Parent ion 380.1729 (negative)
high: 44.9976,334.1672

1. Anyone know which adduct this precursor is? [M+HCOO]-
2. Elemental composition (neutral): C19H21N5O
3. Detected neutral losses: CH2O2 (formic acid from the adduct) to 334.1672
4. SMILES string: c1c(-c2cccnc2)nn(C)c1CNC(=O)c1cccc(N(C)C)c1
5. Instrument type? Orbitrap ID-X
6. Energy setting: 15% (normalized)
